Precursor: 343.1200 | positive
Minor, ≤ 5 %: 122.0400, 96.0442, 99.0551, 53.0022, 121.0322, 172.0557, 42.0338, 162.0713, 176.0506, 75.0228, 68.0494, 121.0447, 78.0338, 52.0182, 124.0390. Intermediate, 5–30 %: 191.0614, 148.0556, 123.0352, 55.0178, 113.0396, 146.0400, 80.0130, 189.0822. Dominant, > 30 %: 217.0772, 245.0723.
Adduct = [M+H]+
Formula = C17H15FN4O3
Groups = amide; benzene ring; aryl fluoride
Smiles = Cc1cc(NC(=O)C(C)n2nc(-c3ccc(F)cc3)ccc2=O)on1
Instrument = Orbitrap ID-X, MSn scans merged into one pseudo-MS2
Collision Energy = NCE 20/30/40/60 merged
